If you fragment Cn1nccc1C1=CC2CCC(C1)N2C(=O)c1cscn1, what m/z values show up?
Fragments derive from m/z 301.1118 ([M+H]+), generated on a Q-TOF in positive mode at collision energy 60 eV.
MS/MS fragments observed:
Peak m/z | rel_int | ion
77.039 | 0.042 | 
83.990 | 0.293 | C3H2NS+
91.055 | 0.171 | C7H7+
95.061 | 0.115 | 
107.061 | 0.027 | C6H7N2+
111.986 | 1.000 | C4H2NOS+
115.054 | 0.049 | 
117.057 | 0.098 | C8H7N+
118.065 | 0.036 | C8H8N+
119.061 | 0.028 | C7H7N2+
130.066 | 0.080 | C9H8N+
131.061 | 0.058 | C8H7N2+
131.073 | 0.058 | C9H9N+
132.073 | 0.069 | 
145.077 | 0.047 | C9H9N2+
146.074 | 0.056 | 
157.076 | 0.058 | C10H9N2+
158.083 | 0.037 | C10H10N2+
160.087 | 0.162 | C9H10N3+
